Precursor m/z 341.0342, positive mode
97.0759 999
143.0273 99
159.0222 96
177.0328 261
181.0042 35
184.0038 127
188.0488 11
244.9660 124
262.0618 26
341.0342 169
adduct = [M+H]+
formula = C10H11F3N4O2S2
precursor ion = C10H12F3N4O2S2+
fragments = 244.9660 C5H4F3N2O2S2+; 181.0042 C5H4F3N2S+; 159.0222 C5H7N2O2S+; 143.0273 C5H7N2OS+; 97.0759 C5H9N2+
groups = sulfonamide, pyrazole, thiazole, trifluoromethyl
smiles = O=S(=O)(NCc1nc(C(F)(F)F)cs1)c1c(C)cnn1C
instrument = Orbitrap ID-X
collision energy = 20% (normalized)
